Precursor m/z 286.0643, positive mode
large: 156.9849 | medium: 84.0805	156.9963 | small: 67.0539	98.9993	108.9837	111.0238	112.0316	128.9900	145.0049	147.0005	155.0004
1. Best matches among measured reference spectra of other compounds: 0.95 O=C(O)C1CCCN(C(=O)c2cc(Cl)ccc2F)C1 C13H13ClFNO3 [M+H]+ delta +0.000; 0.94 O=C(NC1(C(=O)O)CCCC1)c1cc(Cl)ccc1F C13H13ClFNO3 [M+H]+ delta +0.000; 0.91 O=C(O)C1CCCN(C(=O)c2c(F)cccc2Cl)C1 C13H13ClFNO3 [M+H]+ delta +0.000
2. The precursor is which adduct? [M+H]+
3. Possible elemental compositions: C13H13ClFNO3 (+0.8 ppm), C14H8F5N (-2.3 ppm), C22H7N (-2.9 ppm), C7H14ClFN5O2P (+4.4 ppm); 20 CHNOPSFCl formulas within 5 ppm
4. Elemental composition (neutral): C13H13ClFNO3
5. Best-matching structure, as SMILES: O=C(NC1(C(=O)O)CCCC1)c1cccc(F)c1Cl
6. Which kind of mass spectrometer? Orbitrap ID-X
7. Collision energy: 60% (normalized)
